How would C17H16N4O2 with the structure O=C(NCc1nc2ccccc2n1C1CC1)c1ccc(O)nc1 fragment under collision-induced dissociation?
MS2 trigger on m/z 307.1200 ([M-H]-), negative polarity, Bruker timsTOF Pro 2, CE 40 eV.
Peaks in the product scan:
TALL	94.0301 [C5H4NO-]
MEDIUM	93.0221; 119.0243 [C6H3N2O-]; 307.1175 [C17H15N4O2-]
SHORT	93.0245; 102.0348 [C7H4N-]; 121.0168; 122.0247 [C6H4NO2-]; 135.0193 [C6H3N2O2-]; 149.0340 [C7H5N2O2-]
CCS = 181.0
